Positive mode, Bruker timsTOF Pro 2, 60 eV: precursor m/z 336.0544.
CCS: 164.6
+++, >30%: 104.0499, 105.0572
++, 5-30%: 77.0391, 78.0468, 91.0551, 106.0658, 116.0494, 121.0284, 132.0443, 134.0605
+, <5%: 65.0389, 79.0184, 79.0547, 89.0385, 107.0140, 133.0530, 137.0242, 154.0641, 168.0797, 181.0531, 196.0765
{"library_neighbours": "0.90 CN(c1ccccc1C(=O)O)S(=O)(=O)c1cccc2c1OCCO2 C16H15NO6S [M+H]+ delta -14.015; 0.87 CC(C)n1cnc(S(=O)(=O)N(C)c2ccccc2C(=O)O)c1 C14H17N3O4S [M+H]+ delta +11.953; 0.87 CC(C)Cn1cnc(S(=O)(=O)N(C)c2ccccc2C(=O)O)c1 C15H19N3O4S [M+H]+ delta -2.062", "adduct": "[M+H]+", "neutral_mass": "335.0464", "formula": "C15H13NO6S", "smiles": "CN(c1ccccc1C(=O)O)S(=O)(=O)c1ccc2c(c1)OCO2"}
